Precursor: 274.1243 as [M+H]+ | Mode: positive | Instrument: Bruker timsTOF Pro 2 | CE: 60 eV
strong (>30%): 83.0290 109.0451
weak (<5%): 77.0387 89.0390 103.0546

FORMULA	C16H16FNO2
SMILES	Cc1ccc(C(=O)NCc2ccc(F)cc2)cc1CO
